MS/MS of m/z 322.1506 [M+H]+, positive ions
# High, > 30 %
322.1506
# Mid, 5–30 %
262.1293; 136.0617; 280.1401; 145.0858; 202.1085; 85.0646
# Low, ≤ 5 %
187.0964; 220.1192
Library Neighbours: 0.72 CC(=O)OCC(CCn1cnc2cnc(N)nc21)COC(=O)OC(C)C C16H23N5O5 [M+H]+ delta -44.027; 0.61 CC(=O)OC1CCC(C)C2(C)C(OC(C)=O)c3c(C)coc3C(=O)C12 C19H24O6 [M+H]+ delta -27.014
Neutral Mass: 321.1437
Formula: C14H19N5O4
Fragments: 280.1401 C12H18N5O3+, 262.1293 C12H16N5O2+, 136.0617 C5H6N5+
Smiles: CC(=O)OCC(CCn1cnc2cnc(N)nc21)COC(C)=O
Name: famciclovir
Instrument: Orbitrap ID-X
Collision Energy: 20% (normalized)
